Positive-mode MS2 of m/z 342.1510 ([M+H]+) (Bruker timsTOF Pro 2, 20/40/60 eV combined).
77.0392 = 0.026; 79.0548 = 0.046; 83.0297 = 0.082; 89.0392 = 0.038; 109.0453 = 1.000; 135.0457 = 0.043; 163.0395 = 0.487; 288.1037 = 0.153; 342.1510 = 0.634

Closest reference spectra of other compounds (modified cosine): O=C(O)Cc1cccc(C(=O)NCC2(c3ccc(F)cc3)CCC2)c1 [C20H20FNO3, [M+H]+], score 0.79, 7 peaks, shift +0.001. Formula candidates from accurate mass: C15H24ClN5S (-1.1 ppm), C20H20FNO3 (+2.9 ppm), C12H25ClFN5OS (-4.4 ppm), C15H20F5NO2 (+6.8 ppm); 49 CHNOPSFCl formulas within 10 ppm. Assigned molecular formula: C20H20FNO3. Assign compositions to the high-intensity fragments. 288.1037 C16H15FNO3+; 163.0395 C9H7O3+; 109.0453 C7H6F+. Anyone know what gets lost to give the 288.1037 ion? C4H6. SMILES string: O=C(O)Cc1cccc(C(=O)N(Cc2ccccc2F)C2CCC2)c1.
